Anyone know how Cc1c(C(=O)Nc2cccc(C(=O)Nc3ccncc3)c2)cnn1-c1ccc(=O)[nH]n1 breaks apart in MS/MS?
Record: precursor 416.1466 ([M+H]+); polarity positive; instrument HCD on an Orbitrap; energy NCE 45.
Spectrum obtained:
mz,intensity
95.060,34
96.044,999
121.028,31
146.024,31
177.077,24
203.056,847
236.069,28
251.081,51
252.064,48
253.072,28
262.049,26
267.088,31
277.073,21
278.068,27
294.099,43
322.094,477
